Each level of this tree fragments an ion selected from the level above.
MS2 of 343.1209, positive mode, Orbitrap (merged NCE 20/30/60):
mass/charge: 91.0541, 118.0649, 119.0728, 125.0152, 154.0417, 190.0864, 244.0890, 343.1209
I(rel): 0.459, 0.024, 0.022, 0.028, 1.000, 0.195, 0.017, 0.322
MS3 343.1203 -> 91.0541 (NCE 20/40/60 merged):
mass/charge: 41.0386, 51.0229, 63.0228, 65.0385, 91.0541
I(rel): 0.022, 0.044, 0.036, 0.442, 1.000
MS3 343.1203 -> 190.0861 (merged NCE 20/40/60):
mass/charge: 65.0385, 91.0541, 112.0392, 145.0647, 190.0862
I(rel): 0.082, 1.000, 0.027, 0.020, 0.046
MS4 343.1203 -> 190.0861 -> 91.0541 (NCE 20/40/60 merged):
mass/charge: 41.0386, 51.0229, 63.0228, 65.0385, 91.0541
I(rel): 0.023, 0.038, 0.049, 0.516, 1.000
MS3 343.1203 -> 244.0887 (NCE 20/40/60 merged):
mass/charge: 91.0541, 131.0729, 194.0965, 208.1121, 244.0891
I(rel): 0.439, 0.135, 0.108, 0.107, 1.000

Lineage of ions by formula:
C19H20ClN2O2+ -(C12H13ClN2O2)-> C7H7+
C19H20ClN2O2+ -(C8H8ClN)-> C11H12NO2+ -(C4H5NO2)-> C7H7+
- Adduct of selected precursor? [M+H]+
- Formula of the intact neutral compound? C19H19ClN2O2
- SMILES: Cc1c(Cl)cccc1N1CC(C(=O)NCc2ccccc2)CC1=O
- Name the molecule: N-benzyl-1-(3-chloro-2-methylphenyl)-5-oxopyrrolidine-3-carboxamide
